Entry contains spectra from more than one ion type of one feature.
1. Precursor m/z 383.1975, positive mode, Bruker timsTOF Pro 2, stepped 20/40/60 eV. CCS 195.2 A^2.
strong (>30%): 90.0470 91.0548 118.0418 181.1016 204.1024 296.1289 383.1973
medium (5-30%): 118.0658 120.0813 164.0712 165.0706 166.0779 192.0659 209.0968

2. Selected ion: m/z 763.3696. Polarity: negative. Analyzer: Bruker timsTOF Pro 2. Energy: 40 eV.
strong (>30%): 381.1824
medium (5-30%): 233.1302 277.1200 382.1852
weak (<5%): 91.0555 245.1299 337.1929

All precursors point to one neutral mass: 382.1902 from 383.1975 as [M+H]+, 382.1884 from 763.3696 as [2M-H]-.
{"formula": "C22H26N2O4", "fragments": "from the [2M-H]- precursor, 381.1824 C22H25N2O4-, 277.1200 C14H17N2O4-, 245.1299 C14H17N2O2-, 233.1302 C13H17N2O2-", "smiles": "O=C(O)CN(CCc1ccccc1)C(=O)c1ccc(CN2CCOCC2)cc1", "name": "2-(1-{4-[(morpholin-4-yl)methyl]phenyl}-N-(2-phenylethyl)formamido)acetic acid"}
